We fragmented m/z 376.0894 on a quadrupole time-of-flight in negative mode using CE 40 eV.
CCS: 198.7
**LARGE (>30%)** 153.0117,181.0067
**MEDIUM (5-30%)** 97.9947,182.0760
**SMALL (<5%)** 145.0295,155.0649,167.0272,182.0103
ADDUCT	[M-H]-
NEUTRAL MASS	377.0965
CANDIDATE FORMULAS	C18H20ClN3O2S (+0.5 ppm), C18H17ClF5N (-0.8 ppm), C14H18F2N3O5P (+3.9 ppm), C19H15N5O2S (+5.4 ppm), C10H21ClFN5O5S (+8.2 ppm); 127 CHNOPSFCl formulas within 10 ppm
FORMULA	C18H20ClN3O2S
SMILES	O=C(Nc1ncc(C2CCNCC2)s1)C1COc2ccc(Cl)cc2C1
